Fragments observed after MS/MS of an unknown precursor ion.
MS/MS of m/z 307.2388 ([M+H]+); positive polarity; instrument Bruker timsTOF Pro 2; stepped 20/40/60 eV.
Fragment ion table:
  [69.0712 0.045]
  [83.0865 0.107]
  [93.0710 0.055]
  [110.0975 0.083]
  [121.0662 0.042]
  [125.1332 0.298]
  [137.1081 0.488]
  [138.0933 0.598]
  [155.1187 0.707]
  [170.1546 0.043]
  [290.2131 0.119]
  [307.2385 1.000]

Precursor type [M+H]+; M(neutral) = 307.2388 - 1.0073 = 306.2315 Da.
10 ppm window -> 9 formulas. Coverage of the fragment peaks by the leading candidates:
C11H30N8S +0.4 ppm, 77%
C15H31FN2O3 -1.1 ppm, 48%
C18H30N2O2 +2.6 ppm, 100%
C11H27FN8O +7.6 ppm, 54%
C13H28F2N6 -9.2 ppm, 50%
C18H30N2O2 (+2.6 ppm, RDBE 5) gives the best fit to the product ions.
Fragment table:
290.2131 C18H28NO2+, loss of ammonia (H3N)
155.1187 C8H15N2O+, loss of C10H16O
138.0933 C8H12NO+, loss of C10H19NO
137.1081 C8H13N2+, loss of C10H18O2
125.1332 C9H17+, loss of C9H14N2O2
110.0975 C7H12N+, loss of C11H19NO2
83.0865 C6H11+, loss of C12H20N2O2
Interpreted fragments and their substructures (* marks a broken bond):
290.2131 *C(=O)CCC(NC(=O)C1CC(C)CC(C)(C)C1)C(*)C1CC1
155.1187 *NC1CCC(=O)NC1C1CC1
138.0933 *C1CCC(=O)NC1C1CC1
125.1332 *C1CC(C)CC(C)(C)C1
Our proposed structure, CC1CC(C(=O)NC2CCC(=O)NC2C2CC2)CC(C)(C)C1, matches the formula C18H30N2O2.
WARNING: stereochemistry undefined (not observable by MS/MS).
